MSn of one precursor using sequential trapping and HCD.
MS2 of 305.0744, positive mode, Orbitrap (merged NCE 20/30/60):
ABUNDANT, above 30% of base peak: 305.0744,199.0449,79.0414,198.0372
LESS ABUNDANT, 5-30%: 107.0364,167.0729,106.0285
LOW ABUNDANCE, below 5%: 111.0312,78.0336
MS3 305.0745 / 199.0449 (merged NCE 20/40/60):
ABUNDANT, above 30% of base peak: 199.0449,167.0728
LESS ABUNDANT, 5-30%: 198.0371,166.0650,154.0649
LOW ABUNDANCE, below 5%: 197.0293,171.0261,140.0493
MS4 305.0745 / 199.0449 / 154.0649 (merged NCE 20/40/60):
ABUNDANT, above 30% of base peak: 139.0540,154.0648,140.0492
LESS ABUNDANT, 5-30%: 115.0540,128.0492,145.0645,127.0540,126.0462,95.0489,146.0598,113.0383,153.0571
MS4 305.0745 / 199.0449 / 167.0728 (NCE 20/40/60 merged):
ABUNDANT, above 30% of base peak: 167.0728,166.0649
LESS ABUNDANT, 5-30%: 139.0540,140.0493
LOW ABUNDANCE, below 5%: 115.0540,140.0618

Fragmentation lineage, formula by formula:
C18H13N2OS+, minus C6H4NO gives C12H9NS+, minus CHS gives C11H8N+
C18H13N2OS+, minus C6H4NO gives C12H9NS+, minus S gives C12H9N+
adduct: [M+H]+
formula: C18H12N2OS
smiles: O=C(c1ccncc1)N1c2ccccc2Sc2ccccc21
